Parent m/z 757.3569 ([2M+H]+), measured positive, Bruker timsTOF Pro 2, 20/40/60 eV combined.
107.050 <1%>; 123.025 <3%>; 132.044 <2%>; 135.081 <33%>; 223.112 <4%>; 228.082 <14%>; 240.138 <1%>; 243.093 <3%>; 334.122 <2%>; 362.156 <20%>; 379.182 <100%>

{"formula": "C23H23FN2O2", "fragments": "379.182 C23H24FN2O2+; 228.082 C14H11FNO+; 223.112 C16H15O+", "smiles": "CCOc1cccc(CNCc2cccc(NC(=O)c3ccc(F)cc3)c2)c1", "name": "N-[3-({[(3-ethoxyphenyl)methyl]amino}methyl)phenyl]-4-fluorobenzamide"}
